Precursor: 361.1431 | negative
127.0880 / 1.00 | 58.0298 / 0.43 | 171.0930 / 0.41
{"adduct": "[M+Cl]-", "neutral_mass": "326.1743", "candidate_formulas": "C15H26ClF3N2 (+0.1 ppm), C13H23ClN8 (+0.9 ppm), C18H22N4O2 (-1.8 ppm), C15H28F2O3S (+3.0 ppm), C12H27ClN4O4 (+5.0 ppm); 18 CHNOPSFCl formulas within 5 ppm", "formula": "C18H22N4O2", "smiles": "N(C(=O)N1CCCC(C(N)=O)C1)c1cc(CC)nc2ccccc12", "instrument": "Orbitrap ID-X", "collision_energy": "NCE 60%"}
